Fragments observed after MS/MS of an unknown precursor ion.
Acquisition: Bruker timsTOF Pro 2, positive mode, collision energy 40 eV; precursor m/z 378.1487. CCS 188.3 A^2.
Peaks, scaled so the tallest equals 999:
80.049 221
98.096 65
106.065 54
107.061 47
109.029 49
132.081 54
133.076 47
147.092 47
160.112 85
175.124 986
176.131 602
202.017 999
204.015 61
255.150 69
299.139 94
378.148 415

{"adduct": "[M+H]+", "neutral_mass": "377.1409", "fragments": "202.017 C7H8NO4S+; 176.131 C11H16N2+; 175.124 C11H15N2+", "formula": "C18H23N3O4S", "groups": "amide, sulfonamide, pyridine, furan", "smiles": "CNS(=O)(=O)c1cc(C(=O)N2CCCCCC2c2ccncc2)c(C)o1"}
